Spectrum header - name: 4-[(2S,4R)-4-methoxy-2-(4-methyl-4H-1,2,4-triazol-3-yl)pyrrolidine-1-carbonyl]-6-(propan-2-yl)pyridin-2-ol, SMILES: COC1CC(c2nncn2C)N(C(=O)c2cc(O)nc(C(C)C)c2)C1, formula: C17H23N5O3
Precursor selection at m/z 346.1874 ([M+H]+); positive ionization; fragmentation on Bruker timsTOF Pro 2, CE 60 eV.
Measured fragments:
STRONG (30-100%): m/z 77.039; 91.055; 93.065; 108.081 [C7H10N+]; 136.076 [C8H10NO+]; 164.071 [C9H10NO2+]; 187.087 [C11H11N2O+]
MEDIUM (5-30%): m/z 216.090 [C10H10N5O+]
